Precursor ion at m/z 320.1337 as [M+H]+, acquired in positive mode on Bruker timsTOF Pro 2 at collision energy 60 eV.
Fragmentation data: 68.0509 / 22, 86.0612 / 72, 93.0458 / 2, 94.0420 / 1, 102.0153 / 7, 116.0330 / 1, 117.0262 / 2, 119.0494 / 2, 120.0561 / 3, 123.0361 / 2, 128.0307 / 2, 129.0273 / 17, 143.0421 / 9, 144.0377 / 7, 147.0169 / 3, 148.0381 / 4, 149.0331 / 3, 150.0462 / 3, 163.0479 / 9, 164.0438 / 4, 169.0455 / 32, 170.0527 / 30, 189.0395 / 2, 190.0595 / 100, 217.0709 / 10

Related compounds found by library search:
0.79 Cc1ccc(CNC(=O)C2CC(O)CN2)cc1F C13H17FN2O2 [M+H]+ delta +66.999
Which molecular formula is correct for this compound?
C12H16F3N5O2
Identify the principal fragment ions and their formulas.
217.0709 C10H9N4O2+, 190.0595 C7H7F3N3+, 170.0527 C7H6F2N3+, 86.0612 C4H8NO+, 68.0509 C4H6N+
Structural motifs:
amide, alcohol, secondary amine, pyrrolidine, pyrimidine, trifluoromethyl
Translate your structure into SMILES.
n1c(C(F)(F)F)ccnc1NCCNC(=O)C1CC(O)CN1
